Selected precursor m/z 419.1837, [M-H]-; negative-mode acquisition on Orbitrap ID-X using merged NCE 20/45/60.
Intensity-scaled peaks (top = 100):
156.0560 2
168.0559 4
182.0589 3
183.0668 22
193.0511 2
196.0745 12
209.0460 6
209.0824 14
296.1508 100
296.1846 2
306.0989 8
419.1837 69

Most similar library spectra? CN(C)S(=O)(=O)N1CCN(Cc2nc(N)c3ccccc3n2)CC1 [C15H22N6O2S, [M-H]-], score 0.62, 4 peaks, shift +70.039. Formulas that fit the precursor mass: C22H24N6O3 (0.0 ppm), C14H26ClFN10O2 (-0.7 ppm), C19H28ClF3N4O (+1.4 ppm), C27H26F2O2 (+2.1 ppm); 74 CHNOPSFCl formulas within 5 ppm. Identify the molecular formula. C22H24N6O3. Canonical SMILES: Nc1c(C(=O)NCc2ccco2)c2nc3ccccc3nc2n1CCN1CCOCC1.
